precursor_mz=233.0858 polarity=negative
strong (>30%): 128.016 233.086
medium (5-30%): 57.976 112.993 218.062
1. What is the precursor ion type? [M-H]-
2. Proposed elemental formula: C11H14N4S
3. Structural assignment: CSc1n[nH]c(NCc2cccc(C)c2)n1
4. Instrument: Orbitrap ID-X
5. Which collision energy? NCE 20%
